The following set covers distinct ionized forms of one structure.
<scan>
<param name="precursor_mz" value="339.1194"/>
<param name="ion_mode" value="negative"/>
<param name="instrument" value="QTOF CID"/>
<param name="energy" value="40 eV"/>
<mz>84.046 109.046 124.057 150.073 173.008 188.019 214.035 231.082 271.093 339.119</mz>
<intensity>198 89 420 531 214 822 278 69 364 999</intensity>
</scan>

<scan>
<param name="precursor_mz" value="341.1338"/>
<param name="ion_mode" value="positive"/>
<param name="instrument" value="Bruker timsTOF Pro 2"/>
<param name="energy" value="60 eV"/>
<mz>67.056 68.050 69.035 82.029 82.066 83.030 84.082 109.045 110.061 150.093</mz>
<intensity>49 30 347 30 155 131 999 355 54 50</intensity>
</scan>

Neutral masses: 340.1267 from 339.1194 as [M-H]-; 340.1265 from 341.1338 as [M+H]+.
Anyone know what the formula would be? C16H21FN2O3S. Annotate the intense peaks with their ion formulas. from the [M+H]+ precursor, 109.045 C7H6F+, 84.082 C5H10N+, 82.066 C5H8N+, 69.035 C4H5O+, 67.056 C5H7+. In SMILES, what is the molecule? O=S(=O)(NC1CCN(C(=O)C2CC2)CC1)c1cc(C)cc(F)c1.
